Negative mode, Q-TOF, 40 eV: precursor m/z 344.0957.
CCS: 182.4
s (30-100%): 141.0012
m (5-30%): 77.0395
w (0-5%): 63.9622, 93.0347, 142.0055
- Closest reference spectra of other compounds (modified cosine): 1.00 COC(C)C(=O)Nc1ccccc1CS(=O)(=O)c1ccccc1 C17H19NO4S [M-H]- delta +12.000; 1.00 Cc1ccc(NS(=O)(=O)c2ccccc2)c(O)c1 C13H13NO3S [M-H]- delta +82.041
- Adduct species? [M-H]-
- Elemental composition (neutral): C18H19NO4S
- Ring/double-bond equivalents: 10
- Please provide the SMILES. c1(CS(=O)(=O)c2ccccc2)ccccc1NC(=O)C1CCOC1
